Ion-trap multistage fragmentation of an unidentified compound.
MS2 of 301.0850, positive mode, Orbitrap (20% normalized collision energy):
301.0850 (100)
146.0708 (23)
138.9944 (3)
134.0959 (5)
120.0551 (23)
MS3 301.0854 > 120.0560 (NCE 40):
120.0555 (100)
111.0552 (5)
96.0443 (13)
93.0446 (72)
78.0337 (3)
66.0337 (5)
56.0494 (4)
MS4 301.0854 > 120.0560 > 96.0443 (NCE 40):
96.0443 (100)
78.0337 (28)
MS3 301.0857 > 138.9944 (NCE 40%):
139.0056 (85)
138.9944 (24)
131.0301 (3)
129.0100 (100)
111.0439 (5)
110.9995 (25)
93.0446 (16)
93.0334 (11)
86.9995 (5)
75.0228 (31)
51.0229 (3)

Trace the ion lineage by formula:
C15H14ClN4O+ -(C9H8ClNO)-> C6H6N3+
C15H14ClN4O+ -(C8H10N4)-> C7H4ClO+
{"adduct": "[M+H]+", "formula": "C15H13ClN4O", "smiles": "CC(NC(=O)c1ccc(Cl)cc1)c1nnc2ccccn12"}
